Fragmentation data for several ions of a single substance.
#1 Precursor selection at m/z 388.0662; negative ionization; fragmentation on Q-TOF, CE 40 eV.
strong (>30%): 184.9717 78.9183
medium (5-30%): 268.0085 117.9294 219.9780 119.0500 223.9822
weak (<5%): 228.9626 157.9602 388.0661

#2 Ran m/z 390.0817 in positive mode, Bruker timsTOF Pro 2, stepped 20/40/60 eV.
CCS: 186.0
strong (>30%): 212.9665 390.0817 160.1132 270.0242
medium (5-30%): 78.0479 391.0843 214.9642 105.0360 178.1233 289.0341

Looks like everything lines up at 389.0735 from 388.0662 as [M-H]-; 389.0744 from 390.0817 as [M+H]+ neutral.
formula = C18H20BrN3O2
fragments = from the [M+H]+ precursor, 270.0242 C10H13BrN3O+, 212.9665 C7H6BrN2O+, 178.1233 C11H16NO+, 160.1132 C11H14N+, 78.0479 C6H6+
name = 4-(4-bromo-3-cyclopropyl-1H-pyrazole-5-carbonyl)-2-methyl-6-phenylmorpholine
smiles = CC1CN(C(=O)c2[nH]nc(C3CC3)c2Br)CC(c2ccccc2)O1
